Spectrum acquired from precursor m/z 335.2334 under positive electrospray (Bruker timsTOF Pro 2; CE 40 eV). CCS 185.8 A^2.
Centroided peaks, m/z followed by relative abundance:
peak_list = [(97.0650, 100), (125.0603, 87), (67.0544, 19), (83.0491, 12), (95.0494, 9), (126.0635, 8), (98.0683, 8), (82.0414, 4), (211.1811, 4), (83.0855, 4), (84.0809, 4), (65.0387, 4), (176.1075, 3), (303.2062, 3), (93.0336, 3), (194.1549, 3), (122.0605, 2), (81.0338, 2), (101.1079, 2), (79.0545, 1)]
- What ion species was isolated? [M+H]+
- Neutral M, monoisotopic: 334.2256
- Formula, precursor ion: C19H31N2O3+
- Which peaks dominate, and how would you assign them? 211.1811 C12H23N2O+; 125.0603 C7H9O2+; 97.0650 C6H9O+; 95.0494 C6H7O+; 83.0855 C6H11+; 83.0491 C5H7O+; 82.0414 C5H6O+; 67.0544 C5H7+
- Assign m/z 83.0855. C6H11+
- To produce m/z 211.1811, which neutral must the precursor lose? C7H8O2
- Do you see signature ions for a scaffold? 84.0809 = tetrahydropyridinium (piperidine type)
- What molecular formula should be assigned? C19H30N2O3
- Double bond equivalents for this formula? 6
- Annotated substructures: amide; methoxy; tertiary amine; piperidine; furan
- Structure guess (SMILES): COCc1ccc(CN2CCC(NC(=O)C3CCCCC3)CC2)o1
